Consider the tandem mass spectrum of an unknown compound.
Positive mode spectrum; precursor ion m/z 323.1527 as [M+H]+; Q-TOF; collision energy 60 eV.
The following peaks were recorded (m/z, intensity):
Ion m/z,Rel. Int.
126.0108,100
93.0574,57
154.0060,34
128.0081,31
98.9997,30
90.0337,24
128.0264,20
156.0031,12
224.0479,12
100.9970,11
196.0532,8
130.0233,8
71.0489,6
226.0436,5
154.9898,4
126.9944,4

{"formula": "C17H23ClN2O2", "smiles": "CCCC(=O)Nc1ccc(Cl)c(C(=O)NC2CCCCC2)c1"}
